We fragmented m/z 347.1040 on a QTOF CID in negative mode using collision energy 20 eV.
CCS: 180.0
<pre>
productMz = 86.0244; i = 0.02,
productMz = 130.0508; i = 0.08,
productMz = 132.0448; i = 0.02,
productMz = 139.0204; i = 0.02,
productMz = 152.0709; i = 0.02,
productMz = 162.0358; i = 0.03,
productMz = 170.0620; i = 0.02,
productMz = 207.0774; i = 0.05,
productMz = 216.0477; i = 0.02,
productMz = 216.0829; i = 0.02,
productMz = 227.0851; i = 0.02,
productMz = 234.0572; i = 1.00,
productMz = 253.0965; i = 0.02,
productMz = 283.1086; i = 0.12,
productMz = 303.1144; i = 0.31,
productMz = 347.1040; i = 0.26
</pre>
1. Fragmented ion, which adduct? [M-H]-
2. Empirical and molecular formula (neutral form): C17H17FN2O5
3. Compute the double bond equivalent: 10
4. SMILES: O=C(O)C1COCCN1C(=O)CCc1ncc(-c2ccccc2F)o1
